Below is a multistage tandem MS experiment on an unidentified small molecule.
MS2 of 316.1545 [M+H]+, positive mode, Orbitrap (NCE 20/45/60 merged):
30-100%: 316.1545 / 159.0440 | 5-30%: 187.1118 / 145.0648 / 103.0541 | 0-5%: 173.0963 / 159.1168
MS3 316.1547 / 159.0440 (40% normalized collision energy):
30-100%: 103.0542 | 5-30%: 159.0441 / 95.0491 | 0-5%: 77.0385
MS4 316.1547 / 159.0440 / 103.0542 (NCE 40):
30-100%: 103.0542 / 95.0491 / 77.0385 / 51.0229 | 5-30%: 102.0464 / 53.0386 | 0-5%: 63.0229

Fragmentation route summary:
C18H22NO4+, minus C8H15NO2 gives C10H7O2+, minus C2O2 gives C8H7+
Q: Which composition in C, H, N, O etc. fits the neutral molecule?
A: C18H21NO4
Q: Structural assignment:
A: c12cc(C(=O)N3CC(C)(C)OC4COCC43)oc1cccc2C
